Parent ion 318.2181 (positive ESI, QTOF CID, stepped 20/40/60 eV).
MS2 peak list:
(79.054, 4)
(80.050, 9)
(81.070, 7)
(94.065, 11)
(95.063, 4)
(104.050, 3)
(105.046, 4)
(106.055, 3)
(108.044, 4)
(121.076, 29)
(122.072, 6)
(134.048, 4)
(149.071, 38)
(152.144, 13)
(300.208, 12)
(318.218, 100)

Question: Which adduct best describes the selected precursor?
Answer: [M+H]+
Question: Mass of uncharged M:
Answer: 317.2103
Question: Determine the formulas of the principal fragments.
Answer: 300.208 C18H26N3O+, 152.144 C10H18N+, 149.071 C8H9N2O+, 121.076 C7H9N2+, 94.065 C6H8N+
Question: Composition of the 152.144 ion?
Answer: C10H18N+
Question: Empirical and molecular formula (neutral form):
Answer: C18H27N3O2
Question: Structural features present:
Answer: amide, morpholine, pyrazole
Question: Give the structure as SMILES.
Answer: c1c(C2CC2C(=O)N2CC(C)(C)OC3(CCCC3)C2)cnn1C
